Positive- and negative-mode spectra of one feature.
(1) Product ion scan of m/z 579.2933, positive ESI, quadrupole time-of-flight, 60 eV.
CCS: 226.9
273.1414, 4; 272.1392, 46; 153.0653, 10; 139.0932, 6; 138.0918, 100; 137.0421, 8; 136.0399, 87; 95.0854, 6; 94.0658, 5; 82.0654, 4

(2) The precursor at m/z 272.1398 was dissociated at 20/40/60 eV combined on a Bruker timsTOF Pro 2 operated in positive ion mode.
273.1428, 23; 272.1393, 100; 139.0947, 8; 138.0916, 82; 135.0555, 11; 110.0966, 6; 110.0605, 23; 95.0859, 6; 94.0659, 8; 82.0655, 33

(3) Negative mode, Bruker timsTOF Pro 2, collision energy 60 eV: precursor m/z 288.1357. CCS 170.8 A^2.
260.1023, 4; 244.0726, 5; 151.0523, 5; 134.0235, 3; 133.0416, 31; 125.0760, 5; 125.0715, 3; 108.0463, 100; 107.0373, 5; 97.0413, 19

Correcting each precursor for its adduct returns 289.1430 from 579.2933 as [2M+H]+, 289.1431 from 272.1398 as [M+H-H2O]+, 289.1430 from 288.1357 as [M-H]-.
formula	C15H19N3O3
fragments	from the [2M+H]+ precursor, 138.0918 C8H12NO+, 136.0399 C7H6NO2+, 95.0854 C7H11+, 94.0658 C6H8N+, 82.0654 C5H8N+
smiles	Cc1ccc(C(=O)NC2CCC(=O)NC23CCC3)c(=O)[nH]1
